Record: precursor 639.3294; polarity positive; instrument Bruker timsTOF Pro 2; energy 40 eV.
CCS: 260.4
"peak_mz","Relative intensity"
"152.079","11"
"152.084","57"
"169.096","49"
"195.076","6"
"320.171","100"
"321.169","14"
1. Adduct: [2M+H]+
2. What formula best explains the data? C13H20F3N5O
